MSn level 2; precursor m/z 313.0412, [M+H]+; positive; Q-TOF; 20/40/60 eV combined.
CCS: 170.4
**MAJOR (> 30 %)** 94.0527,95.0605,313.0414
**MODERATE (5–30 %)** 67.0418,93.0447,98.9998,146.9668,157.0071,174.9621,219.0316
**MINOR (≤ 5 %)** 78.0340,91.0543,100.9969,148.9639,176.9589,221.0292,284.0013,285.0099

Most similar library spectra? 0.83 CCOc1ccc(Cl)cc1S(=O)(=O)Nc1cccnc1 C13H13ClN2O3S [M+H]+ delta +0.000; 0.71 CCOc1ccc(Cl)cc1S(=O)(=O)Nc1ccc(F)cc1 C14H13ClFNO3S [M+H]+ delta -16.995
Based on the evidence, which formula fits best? C13H13ClN2O3S
Neutral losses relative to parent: C2H4 (ethylene) to 285.0099
Tentative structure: CCOc1ccc(Cl)cc1S(=O)(=O)Nc1ccncc1
